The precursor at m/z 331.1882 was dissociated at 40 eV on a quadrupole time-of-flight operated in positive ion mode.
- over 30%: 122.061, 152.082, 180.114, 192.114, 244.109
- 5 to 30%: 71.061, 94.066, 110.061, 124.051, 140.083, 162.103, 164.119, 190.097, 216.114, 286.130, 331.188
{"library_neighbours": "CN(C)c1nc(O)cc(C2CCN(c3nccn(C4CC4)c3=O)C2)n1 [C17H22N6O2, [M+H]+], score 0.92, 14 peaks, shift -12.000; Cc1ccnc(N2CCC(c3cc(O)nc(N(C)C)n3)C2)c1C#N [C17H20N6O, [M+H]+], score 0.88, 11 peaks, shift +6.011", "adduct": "[M+H]+", "candidate_formulas": "C16H22N6O2 (+1.5 ppm), C15H26N2O6 (+5.6 ppm), C20H26O4 (-6.6 ppm); 36 CHNOPSFCl formulas within 10 ppm", "formula": "C16H22N6O2", "fragments": "286.130 C14H16N5O2+, 192.114 C10H14N3O+, 190.097 C10H12N3O+, 180.114 C9H14N3O+, 164.119 C9H14N3+, 152.082 C7H10N3O+, 140.083 C6H10N3O+, 124.051 C5H6N3O+", "smiles": "CCn1ccnc(N2CCC(c3cc(O)nc(N(C)C)n3)C2)c1=O"}
